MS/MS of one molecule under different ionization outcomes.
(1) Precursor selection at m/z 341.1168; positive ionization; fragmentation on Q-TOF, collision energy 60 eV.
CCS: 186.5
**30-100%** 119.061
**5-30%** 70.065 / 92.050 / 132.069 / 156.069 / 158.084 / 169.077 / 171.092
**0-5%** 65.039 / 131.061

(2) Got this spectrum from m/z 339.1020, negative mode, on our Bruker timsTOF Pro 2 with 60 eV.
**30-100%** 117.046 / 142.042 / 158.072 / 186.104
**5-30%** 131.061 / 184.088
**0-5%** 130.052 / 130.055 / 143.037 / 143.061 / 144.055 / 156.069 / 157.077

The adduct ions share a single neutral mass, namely 340.1095 from 341.1168 as [M+H]+; 340.1093 from 339.1020 as [M-H]-.
{"formula": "C18H17ClN4O", "fragments": "from the [M-H]- precursor, 186.104 C11H12N3-; 158.072 C9H8N3-; 142.042 C8H4N3-; 131.061 C8H7N2-; 117.046 C7H5N2-", "smiles": "O=C(Nc1ccc(Cl)cc1)N1CCCC1c1nc2ccccc2[nH]1", "name": "2-(1H-1,3-benzodiazol-2-yl)-N-(4-chlorophenyl)pyrrolidine-1-carboxamide"}
